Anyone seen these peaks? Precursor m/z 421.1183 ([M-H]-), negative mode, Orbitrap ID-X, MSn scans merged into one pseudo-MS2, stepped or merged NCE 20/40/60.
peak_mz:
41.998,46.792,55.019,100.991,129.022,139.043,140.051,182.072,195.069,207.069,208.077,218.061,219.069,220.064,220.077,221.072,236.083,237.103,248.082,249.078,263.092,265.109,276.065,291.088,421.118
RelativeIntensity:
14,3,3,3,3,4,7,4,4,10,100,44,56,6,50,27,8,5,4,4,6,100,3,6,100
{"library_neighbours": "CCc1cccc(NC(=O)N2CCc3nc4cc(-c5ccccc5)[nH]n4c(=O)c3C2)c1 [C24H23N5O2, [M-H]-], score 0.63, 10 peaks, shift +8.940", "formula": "C21H19ClN6O2", "fragments": "265.109 C15H13N4O-; 221.072 C14H9N2O-; 41.998 CNO-", "smiles": "CCn1cc(Cl)c(C(=O)N2CCc3c(nc4cc(-c5ccccc5)[nH]n4c3=O)C2)n1"}
